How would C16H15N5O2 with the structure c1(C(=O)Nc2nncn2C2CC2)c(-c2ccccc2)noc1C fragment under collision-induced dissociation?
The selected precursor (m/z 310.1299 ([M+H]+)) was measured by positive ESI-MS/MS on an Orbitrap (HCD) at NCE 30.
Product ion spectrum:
Major [30-100%]: m/z 144.0443
Moderate [5-30%]: m/z 125.0820 186.0551 310.1305
